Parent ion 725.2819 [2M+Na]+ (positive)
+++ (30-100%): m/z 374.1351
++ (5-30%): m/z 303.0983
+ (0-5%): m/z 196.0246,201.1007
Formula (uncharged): C16H22ClN5O2
What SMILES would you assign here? Cn1nc(C(=O)NC2CCC(Cc3nnc(CC)o3)C2)c(Cl)c1C
Which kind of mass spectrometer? Bruker timsTOF Pro 2
Which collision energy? 60 eV
Collision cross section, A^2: 259.0
